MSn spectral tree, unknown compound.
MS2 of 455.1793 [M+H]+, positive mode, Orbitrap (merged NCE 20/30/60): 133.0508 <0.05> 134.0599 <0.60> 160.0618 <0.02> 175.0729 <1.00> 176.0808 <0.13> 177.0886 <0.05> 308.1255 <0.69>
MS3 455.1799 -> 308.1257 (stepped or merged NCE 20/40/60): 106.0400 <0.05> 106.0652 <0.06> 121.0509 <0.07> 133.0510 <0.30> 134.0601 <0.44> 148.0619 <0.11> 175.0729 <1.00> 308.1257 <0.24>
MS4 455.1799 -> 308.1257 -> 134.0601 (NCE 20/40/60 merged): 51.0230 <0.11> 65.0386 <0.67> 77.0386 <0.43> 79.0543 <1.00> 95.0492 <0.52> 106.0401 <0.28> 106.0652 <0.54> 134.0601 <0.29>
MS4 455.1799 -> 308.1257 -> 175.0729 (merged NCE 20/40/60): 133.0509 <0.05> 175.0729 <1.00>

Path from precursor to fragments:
C20H23N8O5+ -(C5H9NO4)-> C15H14N7O+ -(C7H6N6)-> C8H8NO+
C20H23N8O5+ -(C5H9NO4)-> C15H14N7O+ -(C8H7NO)-> C7H7N6+
- Molecular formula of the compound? C20H22N8O5
- Name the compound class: Carboxylic acids and derivatives / Amino acids, peptides, and analogues
- Which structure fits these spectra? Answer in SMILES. CN(Cc1cnc2nc(N)nc(N)c2n1)c1ccc(C(=O)NC(CCC(=O)O)C(=O)O)cc1
- Name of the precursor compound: methotrexate
